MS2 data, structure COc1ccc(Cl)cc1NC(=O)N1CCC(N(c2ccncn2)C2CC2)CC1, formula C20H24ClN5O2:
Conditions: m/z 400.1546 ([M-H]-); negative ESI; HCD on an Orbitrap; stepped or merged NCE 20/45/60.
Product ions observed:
400.154 100 C20H23ClN5O2-
167.985 64
134.072 38 C7H8N3-
140.998 12
177.114 9 C9H13N4-
182.001 9 C8H5ClNO2-
